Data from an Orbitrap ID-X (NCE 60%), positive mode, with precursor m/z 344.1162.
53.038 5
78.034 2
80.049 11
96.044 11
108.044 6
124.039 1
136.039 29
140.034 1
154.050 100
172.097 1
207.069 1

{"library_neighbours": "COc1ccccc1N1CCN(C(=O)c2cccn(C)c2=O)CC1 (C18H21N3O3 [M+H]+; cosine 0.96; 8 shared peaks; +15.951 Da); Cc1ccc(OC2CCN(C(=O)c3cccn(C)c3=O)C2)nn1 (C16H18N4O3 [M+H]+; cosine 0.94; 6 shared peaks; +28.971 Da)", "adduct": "[M+H]+", "candidate_formulas": "C18H18ClN3O2 (+0.5 ppm), C11H18ClN9S (-1.5 ppm), C16H22FNO2S2 (+3.9 ppm), C14H11F2N9 (-4.7 ppm); 34 CHNOPSFCl formulas within 5 ppm", "formula": "C18H18ClN3O2", "smiles": "Cn1cccc(C(=O)N2CCN(C3CC3)c3ccc(Cl)cc32)c1=O", "name": "3-(7-chloro-4-cyclopropyl-1,2,3,4-tetrahydroquinoxaline-1-carbonyl)-1-methyl-1,2-dihydropyridin-2-one"}
